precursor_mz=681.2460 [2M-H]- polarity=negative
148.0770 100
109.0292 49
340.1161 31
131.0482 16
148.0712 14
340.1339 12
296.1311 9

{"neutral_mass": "341.1263", "formula": "C19H19NO5", "smiles": "O=C(CCc1ccccc1C(=O)O)NCC1COc2ccccc2O1", "instrument": "Bruker timsTOF Pro 2", "collision_energy": "60 eV", "ccs": "263.6"}
